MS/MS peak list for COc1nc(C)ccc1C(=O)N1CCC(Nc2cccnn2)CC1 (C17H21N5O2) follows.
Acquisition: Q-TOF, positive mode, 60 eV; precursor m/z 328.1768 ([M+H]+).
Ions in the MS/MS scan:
65.0391  8
79.0422  4
80.0496  2
92.0499  100
93.0345  3
94.0658  14
107.0369  8
108.0446  3
110.0715  8
117.0454  2
120.0447  35
122.0606  4
136.0398  8
150.0554  69
